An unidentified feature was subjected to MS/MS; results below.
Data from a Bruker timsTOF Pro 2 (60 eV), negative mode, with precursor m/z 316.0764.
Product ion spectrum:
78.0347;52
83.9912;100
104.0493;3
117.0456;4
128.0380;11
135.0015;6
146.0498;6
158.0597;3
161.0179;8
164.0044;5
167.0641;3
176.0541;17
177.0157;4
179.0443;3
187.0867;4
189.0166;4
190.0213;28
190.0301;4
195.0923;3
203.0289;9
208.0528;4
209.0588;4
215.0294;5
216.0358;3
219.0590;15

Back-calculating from [M-H]-, 316.0764 + 1.0073 yields a neutral mass of 317.0837 Da.
Mass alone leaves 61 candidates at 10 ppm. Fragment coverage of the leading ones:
C15H15N3O3S +0.8 ppm, 100%
C12H16FN3O4S -2.8 ppm, 100%
C10H16ClN7OS +3.5 ppm, 99%
C9H16N7O2PS +4.1 ppm, 100%
Result: C15H15N3O3S (+0.8 ppm, RDBE 10). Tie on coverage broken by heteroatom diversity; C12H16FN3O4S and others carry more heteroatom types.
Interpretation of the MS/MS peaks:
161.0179 C8H5N2S-, loss of C7H9NO3
146.0498 C8H6N2O-, loss of C7H8NO2S
135.0015 C6H3N2S-, loss of C9H11NO3
83.9912 C3H2NS-, loss of C12H12N2O3
78.0347 C5H4N-, loss of C10H10N2O3S
Fragment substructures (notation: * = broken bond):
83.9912 *c1nccs1
78.0347 *c1cccc(*)n1
Solution: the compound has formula C15H15N3O3S and SMILES c1(C(=O)O)cccc(C(=O)NC2(c3nccs3)CCCC2)n1.
